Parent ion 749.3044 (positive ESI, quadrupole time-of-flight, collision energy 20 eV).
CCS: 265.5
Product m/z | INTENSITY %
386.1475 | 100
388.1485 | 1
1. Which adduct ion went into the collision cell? [2M+Na]+
2. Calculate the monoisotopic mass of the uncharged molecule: 363.1583
3. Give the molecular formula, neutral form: C21H21N3O3
